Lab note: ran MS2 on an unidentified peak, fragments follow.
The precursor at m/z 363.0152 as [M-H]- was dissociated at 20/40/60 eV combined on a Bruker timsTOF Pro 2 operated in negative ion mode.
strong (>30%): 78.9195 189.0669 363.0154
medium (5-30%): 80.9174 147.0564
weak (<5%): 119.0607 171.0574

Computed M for [M-H]-: 363.0152 + 1.0073 = 364.0225
The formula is C16H14BrFN2O2 (+0.6 ppm, RDBE 10).
Proposed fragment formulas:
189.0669 C10H9N2O2-, loss of C6H4BrF
147.0564 C8H7N2O-, loss of C8H6BrFO
78.9195 Br-, loss of C16H13FN2O2; bromide
Structure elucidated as CC(=O)Nc1ccc(NC(=O)c2ccc(F)cc2Br)cc1C; its formula is C16H14BrFN2O2.
